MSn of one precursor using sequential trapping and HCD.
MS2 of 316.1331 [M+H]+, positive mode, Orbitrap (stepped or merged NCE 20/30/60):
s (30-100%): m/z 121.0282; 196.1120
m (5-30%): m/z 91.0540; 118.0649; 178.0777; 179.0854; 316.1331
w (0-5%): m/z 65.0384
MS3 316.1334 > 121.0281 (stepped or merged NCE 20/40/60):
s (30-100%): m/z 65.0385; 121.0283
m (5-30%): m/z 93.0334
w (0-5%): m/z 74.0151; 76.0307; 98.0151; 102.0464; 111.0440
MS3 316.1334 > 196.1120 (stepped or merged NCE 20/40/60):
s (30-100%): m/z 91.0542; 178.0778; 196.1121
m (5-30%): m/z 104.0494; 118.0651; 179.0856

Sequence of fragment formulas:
C21H18NO2+ -(C14H13N)-> C7H5O2+
C21H18NO2+ -(C7H4O2)-> C14H14N+
Formula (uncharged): C21H17NO2. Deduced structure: Oc1ccccc1C1=NC(c2ccccc2)C(c2ccccc2)O1.
